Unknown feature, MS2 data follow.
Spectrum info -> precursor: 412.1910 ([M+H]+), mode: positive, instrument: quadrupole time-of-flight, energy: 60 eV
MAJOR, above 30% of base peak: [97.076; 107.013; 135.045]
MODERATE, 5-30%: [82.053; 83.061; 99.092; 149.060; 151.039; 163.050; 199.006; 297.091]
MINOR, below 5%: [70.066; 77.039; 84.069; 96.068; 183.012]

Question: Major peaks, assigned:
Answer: 297.091 C13H17N2O4S+, 199.006 C8H7O4S+, 135.045 C8H7O2+, 107.013 C6H3O2+, 99.092 C5H11N2+, 97.076 C5H9N2+, 83.061 C4H7N2+, 82.053 C4H6N2+
Question: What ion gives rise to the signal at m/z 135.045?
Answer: C8H7O2+
Question: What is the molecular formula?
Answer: C19H29N3O5S
Question: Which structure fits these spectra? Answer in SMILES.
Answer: CCC(CC)NC(=O)CN1CCN(S(=O)(=O)c2ccc3c(c2)OCCO3)CC1
